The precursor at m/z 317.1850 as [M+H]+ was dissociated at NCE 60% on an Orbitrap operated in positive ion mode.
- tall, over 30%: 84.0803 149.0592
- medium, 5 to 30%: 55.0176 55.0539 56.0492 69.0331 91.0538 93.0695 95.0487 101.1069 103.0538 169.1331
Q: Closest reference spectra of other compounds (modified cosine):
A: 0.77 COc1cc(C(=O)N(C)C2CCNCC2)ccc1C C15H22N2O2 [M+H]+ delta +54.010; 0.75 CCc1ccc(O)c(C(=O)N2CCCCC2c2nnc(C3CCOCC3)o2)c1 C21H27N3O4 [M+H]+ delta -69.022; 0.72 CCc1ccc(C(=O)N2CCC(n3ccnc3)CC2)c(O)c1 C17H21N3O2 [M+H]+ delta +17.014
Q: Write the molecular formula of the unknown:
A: C18H24N2O3
Q: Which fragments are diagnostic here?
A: 91.0538 = benzyl/tropylium; 84.0803 = tetrahydropyridinium (piperidine type)
Q: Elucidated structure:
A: CCc1ccc(O)c(C(=O)N2CCC(NC(=O)C3CC3)CC2)c1
